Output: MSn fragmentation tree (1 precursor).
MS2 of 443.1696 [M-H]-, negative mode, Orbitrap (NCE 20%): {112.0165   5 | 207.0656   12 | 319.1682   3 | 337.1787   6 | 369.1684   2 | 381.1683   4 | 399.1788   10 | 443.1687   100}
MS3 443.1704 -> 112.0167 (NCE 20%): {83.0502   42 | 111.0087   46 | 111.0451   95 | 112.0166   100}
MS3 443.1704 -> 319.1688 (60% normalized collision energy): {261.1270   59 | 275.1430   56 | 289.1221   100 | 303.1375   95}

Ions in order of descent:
C24H27O8- -(C19H23O5)-> C5H4O3-
C24H27O8- -(C2H4O6)-> C22H23O2-
Q: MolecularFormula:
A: C24H28O8
Q: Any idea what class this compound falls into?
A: Organoheterocyclic compounds > Furopyrans
Q: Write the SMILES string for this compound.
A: CC1OC2OC(=O)C3(C)CC4=C(CO)C5=C(CC(=O)C4(C)C(C1=O)C23)C(C)(C)OC(=O)C5
Q: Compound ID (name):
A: Purpurogenolide E
